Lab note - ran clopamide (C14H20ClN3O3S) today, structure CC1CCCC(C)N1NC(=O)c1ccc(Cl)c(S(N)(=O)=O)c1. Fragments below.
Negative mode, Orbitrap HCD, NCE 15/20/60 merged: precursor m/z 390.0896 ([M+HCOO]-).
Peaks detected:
Major at m/z 77.9647, 344.0826.
Moderate at m/z 41.9979, 131.0240, 167.0005, 188.9642.
Minor at m/z 79.9804, 105.0211, 126.0107, 132.0318, 152.9878, 168.0082, 189.9720.
